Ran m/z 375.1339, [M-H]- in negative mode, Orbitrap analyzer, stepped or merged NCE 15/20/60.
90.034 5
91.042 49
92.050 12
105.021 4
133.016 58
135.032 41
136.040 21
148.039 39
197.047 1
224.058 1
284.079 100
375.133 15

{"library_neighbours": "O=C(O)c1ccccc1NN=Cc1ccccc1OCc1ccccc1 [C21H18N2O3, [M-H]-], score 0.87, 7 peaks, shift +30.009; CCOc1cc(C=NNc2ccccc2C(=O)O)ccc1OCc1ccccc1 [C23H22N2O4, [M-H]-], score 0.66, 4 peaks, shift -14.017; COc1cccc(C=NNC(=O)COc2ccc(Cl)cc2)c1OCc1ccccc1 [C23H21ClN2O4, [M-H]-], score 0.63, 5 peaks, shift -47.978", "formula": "C22H20N2O4", "precursor_ion": "C22H19N2O4-", "smiles": "COc1cccc(C=NNc2ccccc2C(=O)O)c1OCc1ccccc1"}
